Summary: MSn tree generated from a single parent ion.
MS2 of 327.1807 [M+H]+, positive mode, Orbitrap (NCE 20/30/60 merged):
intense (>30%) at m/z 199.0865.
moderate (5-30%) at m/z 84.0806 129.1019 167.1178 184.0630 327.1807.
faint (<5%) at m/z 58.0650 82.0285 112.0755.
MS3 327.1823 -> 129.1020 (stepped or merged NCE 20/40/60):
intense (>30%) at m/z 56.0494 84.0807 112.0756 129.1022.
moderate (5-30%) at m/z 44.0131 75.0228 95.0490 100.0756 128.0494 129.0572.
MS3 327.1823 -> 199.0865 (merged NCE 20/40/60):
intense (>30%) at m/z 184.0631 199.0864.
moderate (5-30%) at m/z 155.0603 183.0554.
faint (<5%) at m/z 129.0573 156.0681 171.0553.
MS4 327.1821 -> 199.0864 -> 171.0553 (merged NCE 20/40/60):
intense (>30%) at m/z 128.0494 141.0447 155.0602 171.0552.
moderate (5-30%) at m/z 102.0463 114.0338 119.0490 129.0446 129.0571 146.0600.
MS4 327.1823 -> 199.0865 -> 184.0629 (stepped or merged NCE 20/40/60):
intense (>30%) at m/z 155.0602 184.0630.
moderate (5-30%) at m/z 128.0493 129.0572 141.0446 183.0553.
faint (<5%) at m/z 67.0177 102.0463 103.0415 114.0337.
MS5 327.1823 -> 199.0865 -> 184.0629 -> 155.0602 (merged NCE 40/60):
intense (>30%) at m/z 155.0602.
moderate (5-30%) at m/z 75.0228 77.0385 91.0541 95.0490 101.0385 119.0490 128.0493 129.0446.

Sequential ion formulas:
C18H23N4O2+ -(C12H10N2O)-> C6H13N2O+
C18H23N4O2+ -(C6H12N2O)-> C12H11N2O+ -(C2H4)-> C10H7N2O+
C18H23N4O2+ -(C6H12N2O)-> C12H11N2O+ -(CH3)-> C11H8N2O+ -(CHO)-> C10H7N2+
Formula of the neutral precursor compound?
C18H22N4O2
Elucidated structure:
CCc1cc(NC(=O)N2CCCC(C(N)=O)C2)c2ccccc2n1
Record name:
N1-(2-ethylquinolin-4-yl)piperidine-1,3-dicarboxamide
